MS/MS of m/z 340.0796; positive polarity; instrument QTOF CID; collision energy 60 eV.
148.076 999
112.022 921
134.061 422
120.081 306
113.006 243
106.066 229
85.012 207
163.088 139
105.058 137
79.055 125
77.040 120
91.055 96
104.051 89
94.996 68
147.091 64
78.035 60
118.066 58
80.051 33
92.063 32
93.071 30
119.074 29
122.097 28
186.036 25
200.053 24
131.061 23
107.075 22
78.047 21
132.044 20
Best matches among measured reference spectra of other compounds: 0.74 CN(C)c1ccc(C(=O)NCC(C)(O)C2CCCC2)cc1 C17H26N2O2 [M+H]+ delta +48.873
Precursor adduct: [M+H]+
What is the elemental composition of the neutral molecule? C14H17N3O3S2
Annotation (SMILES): CN(C)c1ccc(C(=O)NCc2ccc(S(N)(=O)=O)s2)cc1
